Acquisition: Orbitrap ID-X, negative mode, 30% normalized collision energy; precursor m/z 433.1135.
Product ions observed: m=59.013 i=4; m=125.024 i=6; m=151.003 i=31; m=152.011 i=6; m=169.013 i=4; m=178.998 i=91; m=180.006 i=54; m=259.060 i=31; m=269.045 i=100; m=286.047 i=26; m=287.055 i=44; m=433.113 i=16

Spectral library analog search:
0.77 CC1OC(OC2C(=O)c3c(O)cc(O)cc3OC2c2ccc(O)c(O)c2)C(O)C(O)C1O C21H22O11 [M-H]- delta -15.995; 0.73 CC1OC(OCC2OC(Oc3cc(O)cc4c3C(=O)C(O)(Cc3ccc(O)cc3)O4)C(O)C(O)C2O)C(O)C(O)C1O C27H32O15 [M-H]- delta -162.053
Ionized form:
[M-H]-
Proposed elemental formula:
C21H22O10
Note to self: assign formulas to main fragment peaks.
269.045 C15H9O5-, 180.006 C8H4O5-, 178.998 C8H3O5-
Which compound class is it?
Phenylpropanoids and polyketides > Flavonoids > Flavonoid glycosides
Record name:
Isoengeletin
What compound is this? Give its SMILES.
CC1OC(OC2C(=O)c3c(O)cc(O)cc3OC2c2ccc(O)cc2)C(O)C(O)C1O
Which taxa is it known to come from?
Vitis vinifera, Smilax glabra, Smilax china and others
